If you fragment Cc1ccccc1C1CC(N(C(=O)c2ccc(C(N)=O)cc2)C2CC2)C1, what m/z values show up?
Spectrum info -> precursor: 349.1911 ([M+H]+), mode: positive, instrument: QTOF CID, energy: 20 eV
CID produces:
m/z        Height
=====================
105.0708   26
117.0708   40
130.0790   22
143.0865   20
145.1020   892
148.0399   999
205.0976   223
349.1918   173
